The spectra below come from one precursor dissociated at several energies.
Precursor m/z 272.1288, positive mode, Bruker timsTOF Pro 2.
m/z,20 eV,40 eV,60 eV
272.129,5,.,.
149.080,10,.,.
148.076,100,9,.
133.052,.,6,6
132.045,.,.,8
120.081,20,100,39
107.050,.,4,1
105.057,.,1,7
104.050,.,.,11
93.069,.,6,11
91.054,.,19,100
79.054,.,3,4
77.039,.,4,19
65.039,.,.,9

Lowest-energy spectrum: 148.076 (C9H10NO+) on top. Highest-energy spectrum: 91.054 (C7H7+) on top.
Adduct	[M+H]+
Fragments	148.076 C9H10NO+; 120.081 C8H10N+; 104.050 C7H6N+; 93.069 C7H9+; 91.054 C7H7+; 77.039 C6H5+
Formula	C16H17NO3
Smiles	N(C)(C(=O)Oc1ccc(OC)cc1)c1ccc(C)cc1
